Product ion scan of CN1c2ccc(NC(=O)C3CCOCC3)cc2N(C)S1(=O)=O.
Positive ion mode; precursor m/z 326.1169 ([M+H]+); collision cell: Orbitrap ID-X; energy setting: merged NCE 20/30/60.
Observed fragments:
326.1164; 272 [C14H20N3O4S+]
214.0645; 143 [C8H12N3O2S+]
150.1023; 75 [C8H12N3+]
113.0594; 308 [C6H9O2+]
85.0645; 1000 [C5H9O+]
67.0539; 332 [C5H7+]
57.0696; 243 [C4H9+]
43.0177; 125 [C2H3O+]
